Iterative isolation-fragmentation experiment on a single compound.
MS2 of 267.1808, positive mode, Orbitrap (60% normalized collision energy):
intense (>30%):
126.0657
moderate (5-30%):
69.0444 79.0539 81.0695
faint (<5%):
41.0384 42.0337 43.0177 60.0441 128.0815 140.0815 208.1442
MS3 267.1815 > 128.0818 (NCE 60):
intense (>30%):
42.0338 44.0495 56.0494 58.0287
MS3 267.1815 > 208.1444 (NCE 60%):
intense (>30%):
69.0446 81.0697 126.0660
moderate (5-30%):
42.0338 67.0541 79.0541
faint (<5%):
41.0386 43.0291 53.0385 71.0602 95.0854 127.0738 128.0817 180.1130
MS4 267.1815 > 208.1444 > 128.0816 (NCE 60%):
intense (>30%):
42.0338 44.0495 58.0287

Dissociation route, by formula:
C13H23N4O2+ -(C8H13NO)-> C5H10N3O+
C13H23N4O2+ -(C2H5NO)-> C11H18N3O+ -(C6H8)-> C5H10N3O+
Adduct: [M+H]+
Formula: C13H22N4O2
Smiles: Cn1c(CC2CCCCC2NC(C)=O)nn(C)c1=O
